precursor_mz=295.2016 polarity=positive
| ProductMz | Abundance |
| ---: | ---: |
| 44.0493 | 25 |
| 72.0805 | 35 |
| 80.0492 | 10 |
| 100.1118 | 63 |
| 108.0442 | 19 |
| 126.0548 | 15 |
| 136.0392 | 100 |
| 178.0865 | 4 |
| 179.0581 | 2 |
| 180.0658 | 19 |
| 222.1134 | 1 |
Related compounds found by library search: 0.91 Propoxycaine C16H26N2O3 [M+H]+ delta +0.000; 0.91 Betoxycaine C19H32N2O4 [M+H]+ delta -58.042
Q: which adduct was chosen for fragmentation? [M+H]+
Neutral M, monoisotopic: 294.1943
Formula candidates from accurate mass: C16H26N2O3 (-0.1 ppm), C14H28F2N2S (+0.7 ppm), C9H26N8OS (-2.4 ppm), C11H27ClN6O (+2.8 ppm), C13H27FN2O4 (-3.9 ppm); 6 CHNOPSFCl formulas within 5 ppm
What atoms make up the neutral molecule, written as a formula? C16H26N2O3
What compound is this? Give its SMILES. CCCOc1ccc(C(=O)OCCN(CC)CC)cc1N
What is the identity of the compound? proparacaine
Instrument: Orbitrap ID-X
Energy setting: 60% (normalized)
